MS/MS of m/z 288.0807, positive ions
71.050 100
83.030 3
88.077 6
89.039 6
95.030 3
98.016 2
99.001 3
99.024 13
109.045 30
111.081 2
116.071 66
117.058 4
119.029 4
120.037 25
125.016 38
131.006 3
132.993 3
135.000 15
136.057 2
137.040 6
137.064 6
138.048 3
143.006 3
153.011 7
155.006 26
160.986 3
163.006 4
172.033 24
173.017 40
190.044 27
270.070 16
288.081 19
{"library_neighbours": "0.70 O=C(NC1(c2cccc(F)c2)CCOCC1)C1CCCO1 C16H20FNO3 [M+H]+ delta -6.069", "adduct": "[M+H]+", "candidate_formulas": "C9H8F3N7O (-2.9 ppm), C13H15ClFNO3 (+3.4 ppm), C9H13F4N3OS (+6.5 ppm), C16H14ClNO2 (+7.4 ppm), C14H10FN3O3 (+9.8 ppm); 40 CHNOPSFCl formulas within 10 ppm", "formula": "C13H15ClFNO3", "diagnostic_ions": "109.045 = fluorobenzyl", "smiles": "O=C(NC(CO)c1cccc(Cl)c1F)C1CCCO1", "instrument": "Bruker timsTOF Pro 2", "collision_energy": "20/40/60 eV combined", "ccs": "161.8"}
